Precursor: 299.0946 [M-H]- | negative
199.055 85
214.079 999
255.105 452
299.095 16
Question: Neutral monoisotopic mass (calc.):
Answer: 300.1023
Question: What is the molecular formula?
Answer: C15H13FN4O2
Question: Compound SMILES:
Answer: Cc1nn(C)cc1-c1nn(-c2ccc(F)cc2)cc1C(=O)O
Question: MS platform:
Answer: Bruker timsTOF Pro 2
Question: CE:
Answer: 20 eV
Question: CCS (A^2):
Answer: 191.9
